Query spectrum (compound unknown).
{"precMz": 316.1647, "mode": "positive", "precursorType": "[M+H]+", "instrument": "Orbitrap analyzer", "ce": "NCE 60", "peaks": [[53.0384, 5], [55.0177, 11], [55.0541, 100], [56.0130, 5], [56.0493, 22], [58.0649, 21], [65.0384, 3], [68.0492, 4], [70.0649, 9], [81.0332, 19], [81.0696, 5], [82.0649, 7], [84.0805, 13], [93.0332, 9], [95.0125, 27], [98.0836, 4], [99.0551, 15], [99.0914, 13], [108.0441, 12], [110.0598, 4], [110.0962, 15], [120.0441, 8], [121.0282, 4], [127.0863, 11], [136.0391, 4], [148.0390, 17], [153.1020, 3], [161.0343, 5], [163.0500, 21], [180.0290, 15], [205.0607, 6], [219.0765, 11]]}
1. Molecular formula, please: C17H21N3O3
2. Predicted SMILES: O=C(c1cc(-c2ccco2)on1)N1CCCN(C2CCC2)CC1
